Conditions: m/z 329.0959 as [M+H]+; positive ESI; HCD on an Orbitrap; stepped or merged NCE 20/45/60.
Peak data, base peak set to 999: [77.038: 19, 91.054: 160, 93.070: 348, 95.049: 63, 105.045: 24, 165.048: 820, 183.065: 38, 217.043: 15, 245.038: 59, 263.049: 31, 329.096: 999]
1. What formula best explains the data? C17H16N2O3S
2. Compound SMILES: C1C2CC3C1OC(=O)C3C2C(=O)Nc1nc2ccc(C)cc2s1
